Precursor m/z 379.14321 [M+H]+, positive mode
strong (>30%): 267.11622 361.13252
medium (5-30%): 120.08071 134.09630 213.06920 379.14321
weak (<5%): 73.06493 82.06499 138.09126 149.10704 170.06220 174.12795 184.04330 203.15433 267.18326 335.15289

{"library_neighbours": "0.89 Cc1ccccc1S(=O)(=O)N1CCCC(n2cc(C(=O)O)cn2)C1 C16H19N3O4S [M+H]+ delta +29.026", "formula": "C17H22N4O4S", "fragments": "361.13252 C17H21N4O3S+, 267.11622 C13H19N2O2S+, 213.06920 C9H13N2O2S+", "neutral_losses": "H2O (water) to 361.13252", "smiles": "OC(=O)c1cnn(C2CCCN(S(=O)(=O)c3cccc(N(C)C)c3)C2)c1", "instrument": "Orbitrap ID-X", "collision_energy": "NCE 20"}
